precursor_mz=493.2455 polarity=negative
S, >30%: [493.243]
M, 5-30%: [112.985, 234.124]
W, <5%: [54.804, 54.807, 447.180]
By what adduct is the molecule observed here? [M-H]-
Write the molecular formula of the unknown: C27H34N4O5
Moieties: amide; ketone; methoxy; tertiary amine; benzene ring; piperidine; pyrimidine
Q: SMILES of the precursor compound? COc1ccc(C(=O)C2CCN(CC(=O)N(Cc3nc4c(c(=O)[nH]3)COCC4)CC3CC3)CC2)cc1
Compound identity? NVP-TNKS656
Which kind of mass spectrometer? Orbitrap ID-X
Energy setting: NCE 20
